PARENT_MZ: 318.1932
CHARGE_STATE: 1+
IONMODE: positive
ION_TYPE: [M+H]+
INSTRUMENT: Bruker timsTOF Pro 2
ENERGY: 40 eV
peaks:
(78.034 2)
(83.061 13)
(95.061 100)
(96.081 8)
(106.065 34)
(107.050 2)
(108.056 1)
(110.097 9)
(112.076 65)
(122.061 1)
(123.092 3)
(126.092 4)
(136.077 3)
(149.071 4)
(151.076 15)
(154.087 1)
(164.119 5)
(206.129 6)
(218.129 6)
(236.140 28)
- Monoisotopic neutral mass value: 317.1852
- Which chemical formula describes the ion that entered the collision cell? C16H24N5O2+
- Peak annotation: 236.140 C12H18N3O2+, 206.129 C11H16N3O+, 112.076 C6H10NO+, 110.097 C7H12N+, 106.065 C7H8N+, 96.081 C6H10N+, 95.061 C5H7N2+, 83.061 C4H7N2+
- What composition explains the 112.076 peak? C6H10NO+
- Identify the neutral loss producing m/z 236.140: C4H6N2
- Elemental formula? C16H23N5O2
- RDBE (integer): 8
- What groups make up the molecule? alcohol, tertiary amine, piperidine, imidazole
- Report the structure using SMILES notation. Cn1ccnc1CN1CCCC(O)(Cc2nc(C3CC3)no2)C1
